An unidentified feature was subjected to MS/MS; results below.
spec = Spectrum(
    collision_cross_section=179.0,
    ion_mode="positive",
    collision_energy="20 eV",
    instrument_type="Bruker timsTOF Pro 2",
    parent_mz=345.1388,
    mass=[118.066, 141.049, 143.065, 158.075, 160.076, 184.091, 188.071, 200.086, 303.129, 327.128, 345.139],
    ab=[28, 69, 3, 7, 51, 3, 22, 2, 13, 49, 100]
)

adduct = [M+H]+
neutral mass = 344.1307
precursor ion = C17H21N4O2S+
fragments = 327.128 C17H19N4OS+, 188.071 C11H10NO2+, 160.076 C10H10NO+, 141.049 C6H9N2S+, 118.066 C8H8N+
neutral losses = H2O (water) to 327.128
formula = C17H20N4O2S
rdbe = 10
groups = amide; aniline nitrogen; benzene ring; thiazole
smiles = CC(=O)N1c2ccccc2CC1C(=O)NCc1csc(N(C)C)n1
